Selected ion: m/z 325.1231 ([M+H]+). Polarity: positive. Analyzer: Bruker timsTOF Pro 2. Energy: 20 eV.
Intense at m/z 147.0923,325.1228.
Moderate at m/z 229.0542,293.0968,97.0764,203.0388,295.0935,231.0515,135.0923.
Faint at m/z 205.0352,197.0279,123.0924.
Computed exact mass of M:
324.1153
What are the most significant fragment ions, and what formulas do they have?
293.0968 C14H15ClFN4+, 229.0542 C10H11ClFN2O+, 203.0388 C8H9ClFN2O+, 197.0279 C9H7ClFN2+, 97.0764 C5H9N2+
What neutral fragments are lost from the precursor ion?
CH4O (methanol) to 293.0968
Identify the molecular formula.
C15H18ClFN4O
Count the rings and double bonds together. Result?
8
Key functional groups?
methoxy; pyridine; pyrrolidine; imidazole; aryl fluoride; aryl chloride
Annotated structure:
COC1CC(c2nc(C)c(C)[nH]2)N(c2ncc(Cl)cc2F)C1
Which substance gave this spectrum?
5-chloro-2-[(2S,4R)-2-(4,5-dimethyl-1H-imidazol-2-yl)-4-methoxypyrrolidin-1-yl]-3-fluoropyridine
